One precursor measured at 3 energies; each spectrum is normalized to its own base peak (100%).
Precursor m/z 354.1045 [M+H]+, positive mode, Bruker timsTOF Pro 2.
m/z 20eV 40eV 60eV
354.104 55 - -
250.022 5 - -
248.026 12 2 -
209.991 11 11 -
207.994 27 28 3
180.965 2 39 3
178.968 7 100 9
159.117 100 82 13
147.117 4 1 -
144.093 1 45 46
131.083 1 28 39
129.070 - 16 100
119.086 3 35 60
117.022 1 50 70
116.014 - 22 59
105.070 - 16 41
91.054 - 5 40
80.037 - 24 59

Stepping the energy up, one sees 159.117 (C12H15+) lose its lead to 129.070 (C10H9+).
FORMULA: C16H20ClN3O2S
SMILES: Cc1cc(C)cc(C2CCN(S(=O)(=O)c3c(Cl)cnn3C)C2)c1
